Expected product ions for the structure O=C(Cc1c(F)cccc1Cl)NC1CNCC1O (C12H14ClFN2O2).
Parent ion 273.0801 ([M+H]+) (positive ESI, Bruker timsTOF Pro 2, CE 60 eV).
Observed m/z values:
strong (>30%): 143.007
medium (5-30%): 68.050 107.030 108.037 116.991
weak (<5%): 83.029 86.060
